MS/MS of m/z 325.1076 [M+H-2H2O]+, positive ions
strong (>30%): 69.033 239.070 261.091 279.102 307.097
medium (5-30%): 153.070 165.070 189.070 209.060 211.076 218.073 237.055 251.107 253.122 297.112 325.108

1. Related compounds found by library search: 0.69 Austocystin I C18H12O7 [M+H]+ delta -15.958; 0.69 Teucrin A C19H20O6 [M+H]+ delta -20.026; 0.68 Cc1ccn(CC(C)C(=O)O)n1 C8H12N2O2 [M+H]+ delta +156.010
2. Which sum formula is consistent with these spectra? C19H20O7
3. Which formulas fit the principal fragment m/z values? 307.097 C19H15O4+; 297.112 C18H17O4+; 279.102 C18H15O3+; 239.070 C15H11O3+; 69.033 C4H5O+
4. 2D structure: CC1CC(=O)C2C(O)(C1)CC(O)C13OC21C(=O)c1cccc(O)c1C3O
5. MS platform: Orbitrap ID-X, MSn scans merged into one pseudo-MS2
6. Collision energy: merged NCE 20/30/40/60
